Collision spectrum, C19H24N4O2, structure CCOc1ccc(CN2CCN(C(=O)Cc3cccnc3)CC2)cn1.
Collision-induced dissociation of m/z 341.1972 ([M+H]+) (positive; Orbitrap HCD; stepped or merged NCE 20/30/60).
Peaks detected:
53.038 [3.8] = C4H5+
80.049 [9.1] = C5H6N+
108.044 [100.0] = C6H6NO+
120.044 [3.0] = C7H6NO+
136.075 [93.9] = C8H10NO+
341.197 [14.3] = C19H25N4O2+
